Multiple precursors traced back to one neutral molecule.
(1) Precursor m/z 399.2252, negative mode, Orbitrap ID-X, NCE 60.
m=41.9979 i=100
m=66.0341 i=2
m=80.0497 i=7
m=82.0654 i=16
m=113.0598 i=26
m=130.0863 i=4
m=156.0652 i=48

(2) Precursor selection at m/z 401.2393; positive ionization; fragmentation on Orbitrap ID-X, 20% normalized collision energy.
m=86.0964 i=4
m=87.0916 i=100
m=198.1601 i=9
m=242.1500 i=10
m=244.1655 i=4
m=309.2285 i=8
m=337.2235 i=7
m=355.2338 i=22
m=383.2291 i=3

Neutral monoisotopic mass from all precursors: 400.2325 from 399.2252 as [M-H]-; 400.2320 from 401.2393 as [M+H]+.
FORMULA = C18H32N4O6
FRAGMENTS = from the [M-H]- precursor, 41.9979 CNO-
SMILES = CCC(C)C(NC(=O)N1CCN(C(=O)NC(C(=O)O)C(C)CC)CC1)C(=O)O
